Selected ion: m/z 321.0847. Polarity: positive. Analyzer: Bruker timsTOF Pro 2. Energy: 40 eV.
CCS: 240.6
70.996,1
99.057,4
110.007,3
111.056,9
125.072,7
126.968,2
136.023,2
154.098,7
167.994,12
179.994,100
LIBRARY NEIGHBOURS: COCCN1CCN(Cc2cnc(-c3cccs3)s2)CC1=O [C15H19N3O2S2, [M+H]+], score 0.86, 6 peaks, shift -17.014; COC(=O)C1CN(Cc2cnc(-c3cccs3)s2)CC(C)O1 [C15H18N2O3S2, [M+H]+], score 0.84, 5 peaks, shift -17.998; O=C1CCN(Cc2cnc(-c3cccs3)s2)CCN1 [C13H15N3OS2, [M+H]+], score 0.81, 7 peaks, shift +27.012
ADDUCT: [M+H]+
FORMULA: C14H16N4OS2
FRAGMENTS: 179.994 C8H6NS2+, 167.994 C7H6NS2+, 154.098 C7H12N3O+, 125.072 C6H9N2O+, 111.056 C5H7N2O+
SMILES: O=C1NCC2CN(Cc3cnc(-c4cccs4)s3)CCN12
